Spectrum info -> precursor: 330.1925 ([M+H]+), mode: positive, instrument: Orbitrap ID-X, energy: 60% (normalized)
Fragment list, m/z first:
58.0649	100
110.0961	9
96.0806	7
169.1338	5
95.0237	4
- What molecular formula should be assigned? C17H23N5O2
- In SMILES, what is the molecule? CC(=O)NCC1CCCN(Cc2noc(-c3cncc(C)c3)n2)C1
- So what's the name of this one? N-[(1-{[5-(5-methylpyridin-3-yl)-1,2,4-oxadiazol-3-yl]methyl}piperidin-3-yl)methyl]acetamide
